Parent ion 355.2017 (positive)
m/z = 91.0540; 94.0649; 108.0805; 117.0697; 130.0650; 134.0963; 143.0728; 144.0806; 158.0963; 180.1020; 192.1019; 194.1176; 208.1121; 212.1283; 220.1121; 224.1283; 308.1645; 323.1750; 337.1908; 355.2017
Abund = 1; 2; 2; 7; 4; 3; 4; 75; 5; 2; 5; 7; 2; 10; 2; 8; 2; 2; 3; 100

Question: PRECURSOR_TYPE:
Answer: [M+H]+
Question: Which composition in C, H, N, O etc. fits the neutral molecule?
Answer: C21H26N2O3
Question: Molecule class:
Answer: Alkaloids and derivatives > Yohimbine alkaloids
Question: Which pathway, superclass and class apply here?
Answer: Alkaloids > Tryptophan alkaloids
Question: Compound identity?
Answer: .beta.-Yohimbine
Question: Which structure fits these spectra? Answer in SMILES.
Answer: c1ccc2c3c([nH]c2c1)C1CC2C(CCC(O)C2C(=O)OC)CN1CC3
Question: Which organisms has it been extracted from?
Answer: Catharanthus roseus, Rauvolfia serpentina, Uncaria callophylla, Catharanthus lanceus, among others
Question: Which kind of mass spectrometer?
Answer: Orbitrap ID-X
Question: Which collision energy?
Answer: stepped or merged NCE 20/45/60
